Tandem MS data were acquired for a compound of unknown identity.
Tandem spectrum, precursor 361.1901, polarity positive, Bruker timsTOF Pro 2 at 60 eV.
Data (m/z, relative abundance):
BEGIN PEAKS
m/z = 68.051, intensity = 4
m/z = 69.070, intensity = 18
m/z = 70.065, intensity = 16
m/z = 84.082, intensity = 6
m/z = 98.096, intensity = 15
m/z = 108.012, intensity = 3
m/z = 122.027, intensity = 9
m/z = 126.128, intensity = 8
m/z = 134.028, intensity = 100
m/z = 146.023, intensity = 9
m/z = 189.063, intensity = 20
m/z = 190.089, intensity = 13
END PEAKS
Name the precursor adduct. [M+H]+. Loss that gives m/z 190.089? C7H13N3O2. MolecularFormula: C15H28N4O4S. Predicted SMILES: CCCCC(C(=O)N1CCC(NC(N)=O)CC1)N1CCCS1(=O)=O.
